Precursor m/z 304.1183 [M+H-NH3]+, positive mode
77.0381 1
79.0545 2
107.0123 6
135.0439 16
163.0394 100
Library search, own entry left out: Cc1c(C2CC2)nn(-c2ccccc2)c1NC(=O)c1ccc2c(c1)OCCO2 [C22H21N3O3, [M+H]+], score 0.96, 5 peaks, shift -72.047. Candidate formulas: C16H20N2O5 (+1.1 ppm), C11H23F3N2O3S (-1.8 ppm), C16H21ClN4O (-8.8 ppm), C11H24Cl2F2N4 (+9.3 ppm); 46 CHNOPSFCl formulas within 10 ppm. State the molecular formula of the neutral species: C16H20N2O5. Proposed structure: COCC1(C(N)=O)CCCN1C(=O)c1ccc2c(c1)OCCO2. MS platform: Bruker timsTOF Pro 2. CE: 40 eV. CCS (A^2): 166.3.
